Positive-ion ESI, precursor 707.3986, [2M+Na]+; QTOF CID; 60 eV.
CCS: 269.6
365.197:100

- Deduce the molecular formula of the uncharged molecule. C19H26N4O2
- Unsaturation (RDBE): 9
